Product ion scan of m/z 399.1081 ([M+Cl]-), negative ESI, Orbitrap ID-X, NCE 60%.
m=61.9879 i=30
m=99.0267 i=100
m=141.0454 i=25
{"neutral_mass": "364.1392", "candidate_formulas": "C17H24N4OS2 (-1.2 ppm), C14H25N2O7P (-3.4 ppm), C18H27Cl2FO2 (+4.1 ppm); 50 CHNOPSFCl formulas within 5 ppm", "formula": "C17H24N4OS2", "precursor_ion": "C17H24ClN4OS2-", "fragments": "99.0267 C5H7S-", "smiles": "CCCc1nnsc1C(=O)NCCN1CCC(c2cccs2)CC1"}
